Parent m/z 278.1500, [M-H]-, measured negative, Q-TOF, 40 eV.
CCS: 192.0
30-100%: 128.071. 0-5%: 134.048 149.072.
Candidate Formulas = C14H24ClF2N (+2.7 ppm), C12H23F2N3S (-2.9 ppm), C14H21N3O3 (-3.6 ppm), C10H17N9O (+6.0 ppm), C12H26NO4P (-9.6 ppm); 11 CHNOPSFCl formulas within 10 ppm
Formula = C14H21N3O3
Fragments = 149.072 C8H9N2O-, 134.048 C7H6N2O-, 128.071 C6H10NO2-
Smiles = Cc1nn(C)c(C)c1CC(=O)N(CC(=O)O)CC1CC1
